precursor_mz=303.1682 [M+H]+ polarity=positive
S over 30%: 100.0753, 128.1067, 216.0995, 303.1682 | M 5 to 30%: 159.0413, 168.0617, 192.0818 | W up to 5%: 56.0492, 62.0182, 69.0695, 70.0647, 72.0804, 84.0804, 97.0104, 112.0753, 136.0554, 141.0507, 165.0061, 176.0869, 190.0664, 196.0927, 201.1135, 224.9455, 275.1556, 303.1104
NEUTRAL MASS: 302.1606
FORMULA: C15H21F3N2O
PRECURSOR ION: C15H22F3N2O+
DIAGNOSTIC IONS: 100.0753 = methylene-morpholinium
SMILES: FC(F)(F)c1ccccc1CNCCCN1CCOCC1
INSTRUMENT: Orbitrap ID-X
COLLISION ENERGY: NCE 20/30/60 merged
